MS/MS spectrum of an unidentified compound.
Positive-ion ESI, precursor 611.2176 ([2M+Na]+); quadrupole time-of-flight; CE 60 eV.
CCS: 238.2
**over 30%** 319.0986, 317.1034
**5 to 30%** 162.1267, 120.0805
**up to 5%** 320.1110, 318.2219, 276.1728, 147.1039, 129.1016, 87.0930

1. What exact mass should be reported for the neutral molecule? 294.1135
2. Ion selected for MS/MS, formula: C30H38Cl2N4NaO4+
3. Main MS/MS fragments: 129.1016 C6H13N2O+, 120.0805 C8H10N+
4. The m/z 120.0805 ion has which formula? C8H10N+
5. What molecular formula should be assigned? C15H19ClN2O2
6. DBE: 7
7. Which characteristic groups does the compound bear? amide, benzene ring, aryl chloride
8. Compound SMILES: Cc1cccc(C(=O)N(C)C2(C(N)=O)CCCC2)c1Cl
9. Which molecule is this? N-(1-carbamoylcyclopentyl)-2-chloro-N,3-dimethylbenzamide
